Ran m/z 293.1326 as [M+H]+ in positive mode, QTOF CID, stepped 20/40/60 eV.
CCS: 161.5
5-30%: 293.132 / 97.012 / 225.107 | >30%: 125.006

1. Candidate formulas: C15H20N2O2S (+2.7 ppm), C11H20N2O7 (-5.9 ppm), C7H16F4N6O2 (-6.0 ppm); 29 CHNOPSFCl formulas within 10 ppm
2. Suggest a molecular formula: C15H20N2O2S
3. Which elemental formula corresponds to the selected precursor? C15H21N2O2S+
4. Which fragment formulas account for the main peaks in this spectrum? 225.107 C11H17N2OS+, 125.006 C6H5OS+, 97.012 C5H5S+
5. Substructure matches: amide, thiophene
6. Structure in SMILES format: N1(C(=O)C2CC2)CCCN(C(=O)c2cscc2C)CC1
